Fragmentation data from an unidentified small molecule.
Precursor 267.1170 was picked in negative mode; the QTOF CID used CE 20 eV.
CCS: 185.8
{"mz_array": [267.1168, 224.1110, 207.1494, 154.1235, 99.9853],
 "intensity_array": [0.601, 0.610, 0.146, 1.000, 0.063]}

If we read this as [M-H]-, the neutral should be 267.1170 + 1.0073 = 268.1243 Da.
Tolerance 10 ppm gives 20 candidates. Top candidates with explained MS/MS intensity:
C13H20N2O2S -1.0 ppm, 88%
C10H18F2N2O4 +3.0 ppm, 58%
C10H21FN2O3S -5.3 ppm, 55%
C13H17FN2O3 +7.3 ppm, 55%
C13H20N2O2S explains the most fragment signal, so it is taken as the formula (-1.0 ppm, 5 rings plus double bonds).
Fragment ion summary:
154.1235 C9H16NO-, loss of C4H3NOS
99.9853 C3H2NOS-, loss of C10H17NO
So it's CC(C)(C)C1CC(C(=O)NCc2csc(=O)[nH]2)C1, which fits C13H20N2O2S.
